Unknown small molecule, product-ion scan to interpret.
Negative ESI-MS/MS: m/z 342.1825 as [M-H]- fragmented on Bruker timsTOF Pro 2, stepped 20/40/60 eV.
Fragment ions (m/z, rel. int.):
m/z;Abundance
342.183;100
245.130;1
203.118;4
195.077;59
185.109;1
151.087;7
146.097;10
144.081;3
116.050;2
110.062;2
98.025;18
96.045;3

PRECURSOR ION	C19H24N3O3-
FORMULA	C19H25N3O3
RDBE	9
NAME	N-[2-oxo-2-(2,3,4,5-tetrahydro-1H-1-benzazepin-1-yl)ethyl]-2-(6-oxopiperidin-2-yl)acetamide
SMILES	O=C(CC1CCCC(=O)N1)NCC(=O)N1CCCCc2ccccc21
